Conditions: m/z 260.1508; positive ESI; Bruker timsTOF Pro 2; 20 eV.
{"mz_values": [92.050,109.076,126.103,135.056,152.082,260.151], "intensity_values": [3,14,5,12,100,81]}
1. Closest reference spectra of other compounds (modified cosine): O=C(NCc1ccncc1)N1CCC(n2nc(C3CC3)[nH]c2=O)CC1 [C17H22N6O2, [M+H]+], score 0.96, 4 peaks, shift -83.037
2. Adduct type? [M+H]+
3. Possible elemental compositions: C13H17N5O (+0.8 ppm), C10H18FN5O2 (-3.6 ppm), C11H22N3O2P (-5.6 ppm), C8H17F4N5 (+5.8 ppm), C12H21NO5 (+6.0 ppm); 8 CHNOPSFCl formulas within 10 ppm
4. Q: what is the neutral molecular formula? C13H17N5O
5. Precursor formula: C13H18N5O+
6. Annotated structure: Cc1nn(C)c(C)c1NC(=O)NCc1cccnc1
